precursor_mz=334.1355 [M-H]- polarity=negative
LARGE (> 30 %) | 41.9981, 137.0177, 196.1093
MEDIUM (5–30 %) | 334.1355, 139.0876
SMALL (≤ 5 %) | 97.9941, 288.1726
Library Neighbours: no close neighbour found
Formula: C15H21N5O2S
Fragments: 196.1093 C9H14N3O2-, 139.0876 C7H11N2O-, 137.0177 C6H5N2S-, 41.9981 CNO-
Diagnostic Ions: 41.9981 = cyanate
Smiles: CNC(=O)CN1CCC(NC(=O)c2sc3nccn3c2C)CC1
Instrument: Orbitrap ID-X
Collision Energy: NCE 20%
